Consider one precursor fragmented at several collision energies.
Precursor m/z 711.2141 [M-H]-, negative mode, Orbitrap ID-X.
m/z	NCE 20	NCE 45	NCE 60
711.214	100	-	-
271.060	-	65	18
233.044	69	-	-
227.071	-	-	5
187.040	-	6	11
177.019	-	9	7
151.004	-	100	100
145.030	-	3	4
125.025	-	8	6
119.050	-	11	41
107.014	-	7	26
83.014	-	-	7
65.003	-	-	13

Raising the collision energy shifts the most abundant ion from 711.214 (C32H39O18-) to 151.004 (C7H3O4-).
{"formula": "C32H40O18", "smiles": "CC1OC(OC2C(Oc3cc(O)c4c(c3)OC(c3ccc(O)cc3)CC4=O)OC(COC3OCC(O)C(O)C3O)C(O)C2O)C(O)C(O)C1O", "name": "Theaflavanoside II"}
